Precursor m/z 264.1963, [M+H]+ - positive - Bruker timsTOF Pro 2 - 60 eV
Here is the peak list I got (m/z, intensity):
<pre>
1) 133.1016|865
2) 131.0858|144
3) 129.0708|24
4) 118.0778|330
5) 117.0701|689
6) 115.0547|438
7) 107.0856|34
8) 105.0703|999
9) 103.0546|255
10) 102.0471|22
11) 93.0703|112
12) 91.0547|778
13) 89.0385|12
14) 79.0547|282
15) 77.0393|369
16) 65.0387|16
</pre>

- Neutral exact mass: 263.1885
- Fragment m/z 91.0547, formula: C7H7+
- To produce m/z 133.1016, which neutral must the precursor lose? C6H13NO2
- Formula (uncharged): C16H25NO2
- Identify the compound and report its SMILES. Cc1cc(C)c(CNCC2(O)CCOCC2)c(C)c1
